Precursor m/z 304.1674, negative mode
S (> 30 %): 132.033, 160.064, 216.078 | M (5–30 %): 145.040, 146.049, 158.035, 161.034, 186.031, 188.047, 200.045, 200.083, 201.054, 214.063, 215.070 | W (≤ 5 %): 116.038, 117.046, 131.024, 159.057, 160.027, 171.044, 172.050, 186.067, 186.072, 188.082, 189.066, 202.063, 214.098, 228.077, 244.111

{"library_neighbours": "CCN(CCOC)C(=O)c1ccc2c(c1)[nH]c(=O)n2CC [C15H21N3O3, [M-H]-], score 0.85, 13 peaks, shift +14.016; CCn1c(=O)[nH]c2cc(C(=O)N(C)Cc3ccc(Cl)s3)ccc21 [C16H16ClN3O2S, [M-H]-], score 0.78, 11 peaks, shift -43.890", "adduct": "[M-H]-", "candidate_formulas": "C16H23N3O3 (+2.4 ppm), C14H28NO4P (-3.0 ppm), C11H24ClN7O (+5.2 ppm), C13H27N3O3S (-8.6 ppm); 15 CHNOPSFCl formulas within 10 ppm", "formula": "C16H23N3O3", "precursor_ion": "C16H22N3O3-", "smiles": "CCC(O)CN(CC)C(=O)c1ccc2c(c1)[nH]c(=O)n2CC", "name": "N,1-diethyl-N-(2-hydroxybutyl)-2-oxo-2,3-dihydro-1H-1,3-benzodiazole-5-carboxamide", "instrument": "Bruker timsTOF Pro 2", "collision_energy": "60 eV", "ccs": "181.1"}
